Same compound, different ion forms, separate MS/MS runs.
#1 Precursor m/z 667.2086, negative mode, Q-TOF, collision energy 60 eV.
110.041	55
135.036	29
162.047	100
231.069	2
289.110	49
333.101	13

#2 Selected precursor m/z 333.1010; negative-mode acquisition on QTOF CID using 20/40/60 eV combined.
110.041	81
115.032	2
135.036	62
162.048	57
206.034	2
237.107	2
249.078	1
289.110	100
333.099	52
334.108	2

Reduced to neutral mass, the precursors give 334.1079 from 667.2086 as [2M-H]-; 334.1083 from 333.1010 as [M-H]-.
Give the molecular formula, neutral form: C15H15FN4O4. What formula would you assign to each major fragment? from the [2M-H]- precursor, 162.047 C8H5FN3-. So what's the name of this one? 2-{4-[2-(4-fluorophenyl)-2H-1,2,3-triazole-4-carbonyl]morpholin-3-yl}acetic acid. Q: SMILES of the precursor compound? O=C(O)CC1COCCN1C(=O)c1cnn(-c2ccc(F)cc2)n1.
